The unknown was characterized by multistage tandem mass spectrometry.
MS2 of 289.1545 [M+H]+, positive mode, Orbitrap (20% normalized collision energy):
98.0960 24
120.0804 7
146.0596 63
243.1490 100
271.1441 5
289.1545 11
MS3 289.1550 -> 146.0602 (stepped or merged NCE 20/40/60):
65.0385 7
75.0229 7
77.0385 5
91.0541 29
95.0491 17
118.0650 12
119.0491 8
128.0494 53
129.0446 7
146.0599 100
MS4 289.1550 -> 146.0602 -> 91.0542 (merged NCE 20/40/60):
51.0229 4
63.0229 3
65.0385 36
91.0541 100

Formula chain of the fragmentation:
C16H21N2O3+ -(C7H13NO2)-> C9H8NO+ -(C2HNO)-> C7H7+
MolecularFormula:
C16H20N2O3
Proposed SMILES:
O=C(NC1(C(=O)O)CCCCC1)N1CCc2ccccc21
